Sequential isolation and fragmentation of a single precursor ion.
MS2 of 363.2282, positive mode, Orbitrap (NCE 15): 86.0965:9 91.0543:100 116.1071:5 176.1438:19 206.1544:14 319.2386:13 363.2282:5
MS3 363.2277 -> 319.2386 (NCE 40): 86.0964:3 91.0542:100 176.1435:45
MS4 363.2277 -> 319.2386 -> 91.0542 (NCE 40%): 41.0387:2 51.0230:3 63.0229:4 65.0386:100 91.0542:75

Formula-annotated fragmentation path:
C20H31N2O4+ -(CO2)-> C19H31N2O2+ -(C12H24N2O2)-> C7H7+
1. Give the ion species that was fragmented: [M+H]+
2. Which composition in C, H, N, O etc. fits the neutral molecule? C20H30N2O4
3. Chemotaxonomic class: Organic acids and derivatives > Carboxylic acids and derivatives > Amino acids, peptides, and analogues
4. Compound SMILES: CCC(C)C(NC(=O)OCc1ccccc1)C(=O)NC(C=O)CC(C)C
5. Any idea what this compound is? Z-Ile-Leu-aldehyde
